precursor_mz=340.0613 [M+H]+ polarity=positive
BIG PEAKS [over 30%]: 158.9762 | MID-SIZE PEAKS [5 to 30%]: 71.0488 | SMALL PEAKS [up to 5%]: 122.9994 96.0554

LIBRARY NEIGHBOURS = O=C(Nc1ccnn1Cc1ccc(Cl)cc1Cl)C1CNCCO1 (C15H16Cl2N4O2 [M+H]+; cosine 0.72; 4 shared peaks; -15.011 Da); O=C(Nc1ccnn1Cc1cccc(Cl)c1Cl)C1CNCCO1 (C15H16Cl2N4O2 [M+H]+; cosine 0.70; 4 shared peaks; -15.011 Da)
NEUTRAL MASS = 339.0541
CANDIDATE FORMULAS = C15H15Cl2N3O2 (-0.3 ppm), C10H14FN3O7S (+1.1 ppm), C11H15F6NS2 (-2.9 ppm); 50 CHNOPSFCl formulas within 5 ppm
FORMULA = C15H15Cl2N3O2
FRAGMENTS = 158.9762 C7H5Cl2+, 122.9994 C7H4Cl+, 71.0488 C4H7O+
SMILES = O=C(Nc1cnn(Cc2ccc(Cl)c(Cl)c2)c1)C1CCCO1
INSTRUMENT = Orbitrap ID-X
COLLISION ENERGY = NCE 60
